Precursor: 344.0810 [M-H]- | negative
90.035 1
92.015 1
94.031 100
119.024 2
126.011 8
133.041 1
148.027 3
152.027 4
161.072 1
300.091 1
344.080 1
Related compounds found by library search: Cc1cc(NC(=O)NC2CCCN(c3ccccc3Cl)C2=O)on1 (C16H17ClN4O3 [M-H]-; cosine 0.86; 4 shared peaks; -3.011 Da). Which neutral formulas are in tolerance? C17H16ClN3O3 (+0.7 ppm), C23H11N3O (-5.6 ppm), C18H19NO2S2 (+7.4 ppm), C11H14F2N7O2P (-9.2 ppm); 85 CHNOPSFCl formulas within 10 ppm. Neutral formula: C17H16ClN3O3. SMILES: O=C(NC1CCCN(c2ccccc2Cl)C1=O)c1cccc(=O)[nH]1. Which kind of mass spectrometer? Bruker timsTOF Pro 2. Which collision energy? 40 eV. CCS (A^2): 182.2.
